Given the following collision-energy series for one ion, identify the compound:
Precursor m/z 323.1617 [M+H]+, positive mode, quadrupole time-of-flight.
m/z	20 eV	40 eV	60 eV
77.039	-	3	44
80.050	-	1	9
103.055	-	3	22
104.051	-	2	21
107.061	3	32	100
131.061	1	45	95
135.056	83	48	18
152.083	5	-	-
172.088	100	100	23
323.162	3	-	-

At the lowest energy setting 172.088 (C10H10N3+) is the base peak; at the highest, 107.061 (C6H7N2+) is.
Which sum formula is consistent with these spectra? C17H18N6O
Annotation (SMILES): N(C(=O)CCc1ccncn1)C(c1ccccc1)c1n[nH]c(C)n1
